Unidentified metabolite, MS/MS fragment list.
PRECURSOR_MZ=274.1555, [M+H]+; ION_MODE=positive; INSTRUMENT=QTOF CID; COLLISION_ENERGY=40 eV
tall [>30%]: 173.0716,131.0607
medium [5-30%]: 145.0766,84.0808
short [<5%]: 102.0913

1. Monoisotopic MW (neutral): 273.1477
2. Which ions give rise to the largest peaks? 173.0716 C10H9N2O+; 145.0766 C9H9N2+; 131.0607 C8H7N2+; 102.0913 C5H12NO+; 84.0808 C5H10N+
3. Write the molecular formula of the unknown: C15H19N3O2
4. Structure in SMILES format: O=C(CCc1nc2ccccc2[nH]1)N1CCCC(O)C1
